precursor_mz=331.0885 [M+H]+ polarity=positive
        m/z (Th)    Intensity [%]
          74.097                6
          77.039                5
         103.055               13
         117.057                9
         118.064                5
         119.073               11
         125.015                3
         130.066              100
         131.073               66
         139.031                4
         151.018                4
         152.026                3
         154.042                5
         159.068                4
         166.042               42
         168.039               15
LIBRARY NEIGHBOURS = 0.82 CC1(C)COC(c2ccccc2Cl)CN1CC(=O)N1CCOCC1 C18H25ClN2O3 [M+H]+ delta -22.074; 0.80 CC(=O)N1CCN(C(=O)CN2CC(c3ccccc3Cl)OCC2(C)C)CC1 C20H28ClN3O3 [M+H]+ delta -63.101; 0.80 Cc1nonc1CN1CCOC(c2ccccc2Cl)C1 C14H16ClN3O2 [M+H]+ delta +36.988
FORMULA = C14H19ClN2O3S
PRECURSOR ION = C14H20ClN2O3S+
FRAGMENTS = 166.042 C9H9ClN+; 131.073 C9H9N+; 130.066 C9H8N+; 119.073 C8H9N+; 103.055 C8H7+
SMILES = CCN(CC)S(=O)(=O)CC(=O)N1CCc2ccc(Cl)cc21
NAME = 2-(6-chloro-2,3-dihydro-1H-indol-1-yl)-N,N-diethyl-2-oxoethane-1-sulfonamide
INSTRUMENT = Bruker timsTOF Pro 2
COLLISION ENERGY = 60 eV
CCS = 174.6
